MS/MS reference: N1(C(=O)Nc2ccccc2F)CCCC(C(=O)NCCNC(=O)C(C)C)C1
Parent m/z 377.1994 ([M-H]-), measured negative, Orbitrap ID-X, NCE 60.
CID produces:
strong (>30%): 86.061 [C4H8NO-] 127.087 [C6H11N2O-] 129.103 [C6H13N2O-] 170.129 [C8H16N3O-]
medium (5-30%): 41.998 [CNO-] 58.029 [C2H4NO-] 101.072 [C4H9N2O-] 171.113 [C8H15N2O2-] 183.113 [C9H15N2O2-] 240.171 [C12H22N3O2-]
